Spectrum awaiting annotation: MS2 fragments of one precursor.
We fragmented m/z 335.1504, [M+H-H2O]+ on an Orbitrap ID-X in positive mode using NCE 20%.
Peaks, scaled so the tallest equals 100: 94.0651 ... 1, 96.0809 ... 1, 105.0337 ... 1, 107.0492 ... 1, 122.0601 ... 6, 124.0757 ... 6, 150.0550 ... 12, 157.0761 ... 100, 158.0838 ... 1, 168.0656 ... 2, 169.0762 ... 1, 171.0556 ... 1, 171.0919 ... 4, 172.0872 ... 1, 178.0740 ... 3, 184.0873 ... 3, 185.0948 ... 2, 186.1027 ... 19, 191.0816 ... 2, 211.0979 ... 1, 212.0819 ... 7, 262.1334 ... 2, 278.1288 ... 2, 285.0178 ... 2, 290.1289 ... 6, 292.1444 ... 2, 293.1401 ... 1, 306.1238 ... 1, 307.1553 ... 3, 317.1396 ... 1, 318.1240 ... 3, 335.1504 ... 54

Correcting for [M+H-H2O]+, the parent compound comes out at 335.1504 + 17.0033 = 352.1537 Da.
There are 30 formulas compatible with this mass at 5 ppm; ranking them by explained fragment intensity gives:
C19H20N4O3 +0.4 ppm, 98%
C16H21FN4O4 -2.8 ppm, 89%
C13H21N8O2P +3.3 ppm, 87%
C12H17FN10O2 +4.8 ppm, 82%
Formula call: C19H20N4O3 | +0.4 ppm | RDBE 12
Key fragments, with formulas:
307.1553 C18H19N4O+, loss of carbon monoxide (CO)
212.0819 C12H10N3O+, loss of C7H9NO
186.1027 C11H12N3+, loss of C8H7NO2
184.0873 C11H10N3+, loss of C8H9NO2
171.0919 C11H11N2+, loss of C8H8N2O2
157.0761 C10H9N2+, loss of C9H10N2O2
150.0550 C8H8NO2+, loss of C11H11N3
124.0757 C7H10NO+, loss of C12H9N3O
122.0601 C7H8NO+, loss of C12H11N3O
Our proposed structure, O=C(NCC(O)c1ccc(-n2cccn2)cc1)c1noc2c1CCCC2, matches the formula C19H20N4O3.
